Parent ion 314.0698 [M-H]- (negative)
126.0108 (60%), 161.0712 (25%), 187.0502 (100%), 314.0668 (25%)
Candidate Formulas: C16H14ClN3O2 (-1.2 ppm), C7H16ClFN7O2P (-1.6 ppm), C10H15F2NO8 (+1.6 ppm); 24 CHNOPSFCl formulas within 5 ppm
Formula: C16H14ClN3O2
Precursor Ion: C16H13ClN3O2-
Smiles: c1(Cl)cccc(NC(=O)Nc2ccc3c(c2)CC(=O)N3C)c1
Instrument: Orbitrap ID-X
Collision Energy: 20% (normalized)
